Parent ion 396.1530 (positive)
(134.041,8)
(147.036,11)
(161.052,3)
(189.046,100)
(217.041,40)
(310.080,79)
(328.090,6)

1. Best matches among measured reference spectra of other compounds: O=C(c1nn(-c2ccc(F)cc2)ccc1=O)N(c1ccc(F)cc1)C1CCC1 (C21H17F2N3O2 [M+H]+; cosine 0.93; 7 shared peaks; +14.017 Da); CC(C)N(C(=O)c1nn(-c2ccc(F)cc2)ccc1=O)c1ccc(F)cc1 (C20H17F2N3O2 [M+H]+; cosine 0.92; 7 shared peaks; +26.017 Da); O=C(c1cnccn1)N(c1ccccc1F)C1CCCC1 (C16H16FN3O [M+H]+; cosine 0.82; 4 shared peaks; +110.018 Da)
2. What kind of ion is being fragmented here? [M+H]+
3. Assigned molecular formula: C22H19F2N3O2
4. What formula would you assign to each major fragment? 310.080 C17H10F2N3O+, 217.041 C11H6FN2O2+, 134.041 C8H5FN+
5. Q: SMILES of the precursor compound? O=C(c1nn(-c2ccc(F)cc2)ccc1=O)N(c1ccc(F)cc1)C1CCCC1
6. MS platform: Bruker timsTOF Pro 2
7. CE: 40 eV
8. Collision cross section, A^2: 186.0
